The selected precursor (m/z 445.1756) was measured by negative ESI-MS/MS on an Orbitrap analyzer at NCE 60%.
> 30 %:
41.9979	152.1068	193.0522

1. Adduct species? [M+HCOO]-
2. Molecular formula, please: C20H25ClN6O
3. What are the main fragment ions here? 152.1068 C7H12N4-, 41.9979 CNO-
4. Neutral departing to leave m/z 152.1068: C14H14ClN2O3
5. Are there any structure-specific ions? 41.9979 = cyanate
6. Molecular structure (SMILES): O=C(CC1(Cn2cnnn2)CCCCC1)NCCc1c[nH]c2ccc(Cl)cc12
